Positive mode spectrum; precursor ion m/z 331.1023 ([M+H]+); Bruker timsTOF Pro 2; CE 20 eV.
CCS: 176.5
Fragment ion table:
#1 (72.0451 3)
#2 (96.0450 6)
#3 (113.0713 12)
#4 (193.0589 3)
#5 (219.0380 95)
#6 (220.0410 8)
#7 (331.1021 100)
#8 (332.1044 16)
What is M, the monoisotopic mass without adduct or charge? 330.0940. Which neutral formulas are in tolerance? C13H13F3N4O3 (+3.2 ppm), C14H20FN2O2PS (-5.1 ppm), C12H17F3O7 (+7.2 ppm); 74 CHNOPSFCl formulas within 10 ppm. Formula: C13H13F3N4O3. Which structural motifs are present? urea; pyridine; trifluoromethyl. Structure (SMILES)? Cc1cc(CNC(=O)Nc2ccc(OCC(F)(F)F)nc2)on1.
